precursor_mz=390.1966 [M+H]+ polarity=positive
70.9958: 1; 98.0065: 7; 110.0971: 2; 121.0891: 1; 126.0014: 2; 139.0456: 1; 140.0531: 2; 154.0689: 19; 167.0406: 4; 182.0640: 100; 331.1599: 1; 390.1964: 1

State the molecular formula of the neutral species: C19H27N5O2S. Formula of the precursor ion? C19H28N5O2S+. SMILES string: CC(=O)NC1CN(C(=O)c2sc(C(C)(C)C)nc2C)CC1c1ccnn1C. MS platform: Bruker timsTOF Pro 2. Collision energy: 40 eV. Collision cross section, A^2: 201.1.
